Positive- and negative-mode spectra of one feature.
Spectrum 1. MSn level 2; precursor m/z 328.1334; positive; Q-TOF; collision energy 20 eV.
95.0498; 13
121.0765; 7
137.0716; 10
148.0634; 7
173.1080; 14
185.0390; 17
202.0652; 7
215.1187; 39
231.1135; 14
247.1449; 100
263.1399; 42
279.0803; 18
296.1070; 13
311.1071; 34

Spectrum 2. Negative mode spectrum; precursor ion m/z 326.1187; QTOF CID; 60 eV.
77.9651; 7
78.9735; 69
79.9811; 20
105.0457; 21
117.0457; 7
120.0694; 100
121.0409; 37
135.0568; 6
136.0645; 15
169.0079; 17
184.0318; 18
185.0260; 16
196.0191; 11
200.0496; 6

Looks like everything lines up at 327.1261 from 328.1334 as [M+H]+; 327.1260 from 326.1187 as [M-H]- neutral.
1. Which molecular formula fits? C14H21N3O4S
2. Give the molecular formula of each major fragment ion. from the [M-H]- precursor, 184.0318 C7H8N2O2S-, 169.0079 C6H5N2O2S-, 120.0694 C7H8N2-, 79.9811 H2NO2S-, 78.9735 HNO2S-
3. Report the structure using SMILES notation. O=C(CC1(OC)CCC1)Nc1cc(S(N)(=O)=O)ccc1NC
